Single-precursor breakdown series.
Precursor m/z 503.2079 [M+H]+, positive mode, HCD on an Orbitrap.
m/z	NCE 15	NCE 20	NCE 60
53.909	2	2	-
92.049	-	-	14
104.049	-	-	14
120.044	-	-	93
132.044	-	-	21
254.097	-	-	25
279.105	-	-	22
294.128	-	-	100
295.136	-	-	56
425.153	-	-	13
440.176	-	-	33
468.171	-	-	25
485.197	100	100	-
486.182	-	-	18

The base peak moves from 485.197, C31H25N4O2+, at the lowest energy to 294.128, C22H16N+, at the highest.
Q: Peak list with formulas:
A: 486.182 C31H24N3O3+, 485.197 C31H25N4O2+, 468.171 C31H22N3O2+, 440.176 C30H22N3O+, 295.136 C22H17N+, 294.128 C22H16N+
Q: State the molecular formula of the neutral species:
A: C31H26N4O3
Q: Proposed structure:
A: CC(C)(O)c1ccc2c(c1)[nH]c1c(C(N)=O)ccc(-c3cccc(-n4cnc5ccccc5c4=O)c3C)c12
